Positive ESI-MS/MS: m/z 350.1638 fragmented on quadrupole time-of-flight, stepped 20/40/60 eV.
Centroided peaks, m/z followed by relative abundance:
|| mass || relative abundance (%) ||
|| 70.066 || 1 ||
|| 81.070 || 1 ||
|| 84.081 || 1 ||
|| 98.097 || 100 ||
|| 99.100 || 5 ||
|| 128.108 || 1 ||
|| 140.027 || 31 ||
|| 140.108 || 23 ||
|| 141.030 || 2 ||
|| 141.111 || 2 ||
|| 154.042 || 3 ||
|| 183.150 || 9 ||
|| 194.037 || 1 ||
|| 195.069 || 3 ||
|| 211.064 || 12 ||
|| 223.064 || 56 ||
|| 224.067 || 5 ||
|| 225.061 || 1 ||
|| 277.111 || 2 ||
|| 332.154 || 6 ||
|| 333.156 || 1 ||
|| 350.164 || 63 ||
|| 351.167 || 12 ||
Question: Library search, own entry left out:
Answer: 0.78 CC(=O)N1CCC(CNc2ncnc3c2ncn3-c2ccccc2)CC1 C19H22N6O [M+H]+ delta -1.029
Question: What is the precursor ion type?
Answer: [M+H]+
Question: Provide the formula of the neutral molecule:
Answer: C18H24ClN3O2
Question: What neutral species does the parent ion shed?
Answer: H2O (water) to 332.154
Question: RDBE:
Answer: 8
Question: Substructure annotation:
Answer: amide, lactam, secondary amine, benzene ring, piperidine, aryl chloride
Question: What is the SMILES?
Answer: CC(=O)N1CCC(NC2CCN(c3ccccc3Cl)C2=O)C(C)C1
Question: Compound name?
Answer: 3-[(1-acetyl-3-methylpiperidin-4-yl)amino]-1-(2-chlorophenyl)pyrrolidin-2-one
